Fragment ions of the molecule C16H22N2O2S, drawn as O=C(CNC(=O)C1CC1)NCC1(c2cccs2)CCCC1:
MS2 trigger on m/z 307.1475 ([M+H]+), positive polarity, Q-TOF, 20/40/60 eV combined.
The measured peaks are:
strong (above 30% of base peak): 97.012; 165.074; 182.101 | medium (5-30%): 69.035; 81.071; 98.061; 126.056; 239.122; 307.148 | weak (below 5%): 123.027; 151.058; 289.138
CCS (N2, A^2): 175.3
